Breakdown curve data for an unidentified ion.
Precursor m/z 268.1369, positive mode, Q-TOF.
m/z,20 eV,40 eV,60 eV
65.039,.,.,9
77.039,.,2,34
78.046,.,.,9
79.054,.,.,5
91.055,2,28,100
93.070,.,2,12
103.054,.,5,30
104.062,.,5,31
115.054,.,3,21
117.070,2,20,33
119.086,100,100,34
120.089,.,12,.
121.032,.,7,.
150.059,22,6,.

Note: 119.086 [C9H11+] is the top peak at low CE, replaced by 91.055 [C7H7+] once the energy is high.
1. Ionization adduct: [M+H]+
2. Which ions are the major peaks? 150.059 C5H12NO2S+; 119.086 C9H11+; 117.070 C9H9+; 115.054 C9H7+; 104.062 C8H8+; 103.054 C8H7+; 93.070 C7H9+; 91.055 C7H7+
3. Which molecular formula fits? C14H21NO2S
4. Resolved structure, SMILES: Cc1cccc(C(C)N2CCCS(=O)(=O)CC2)c1
5. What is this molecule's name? 4-[1-(3-methylphenyl)ethyl]-1lambda6,4-thiazepane-1,1-dione
